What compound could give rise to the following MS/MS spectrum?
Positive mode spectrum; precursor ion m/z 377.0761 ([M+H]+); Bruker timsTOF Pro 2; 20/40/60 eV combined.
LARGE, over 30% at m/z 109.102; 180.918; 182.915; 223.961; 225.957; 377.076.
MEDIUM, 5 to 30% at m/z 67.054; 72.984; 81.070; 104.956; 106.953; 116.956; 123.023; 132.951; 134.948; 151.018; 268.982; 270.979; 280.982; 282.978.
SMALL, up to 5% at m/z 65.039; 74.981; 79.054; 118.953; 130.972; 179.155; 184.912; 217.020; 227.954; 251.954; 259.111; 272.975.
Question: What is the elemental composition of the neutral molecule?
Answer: C15H21ClN2O3S2
Question: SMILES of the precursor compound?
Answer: CN(CC(=O)NCCC1=CCCCC1)S(=O)(=O)c1ccc(Cl)s1
